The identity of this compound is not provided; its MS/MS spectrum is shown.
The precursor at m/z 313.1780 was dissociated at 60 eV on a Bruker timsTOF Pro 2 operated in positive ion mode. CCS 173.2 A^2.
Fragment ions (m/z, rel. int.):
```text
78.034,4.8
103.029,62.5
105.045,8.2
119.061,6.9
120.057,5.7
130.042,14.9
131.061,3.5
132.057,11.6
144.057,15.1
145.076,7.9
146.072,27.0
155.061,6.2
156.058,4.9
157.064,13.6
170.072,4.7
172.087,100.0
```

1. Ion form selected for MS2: [M+H]+
2. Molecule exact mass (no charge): 312.1699
3. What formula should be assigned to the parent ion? C16H21N6O+
4. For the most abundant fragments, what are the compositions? 172.087 C10H10N3+; 146.072 C8H8N3+; 103.029 C6H3N2+
5. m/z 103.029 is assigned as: C6H3N2+
6. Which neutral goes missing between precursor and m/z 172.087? C6H11N3O
7. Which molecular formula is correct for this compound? C16H20N6O
8. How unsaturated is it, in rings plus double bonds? 10
9. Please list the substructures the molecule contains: tertiary amine; aniline nitrogen; nitrile; pyridine
10. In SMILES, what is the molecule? CCc1nnc(CN2CCCN(c3ncccc3C#N)CC2)o1
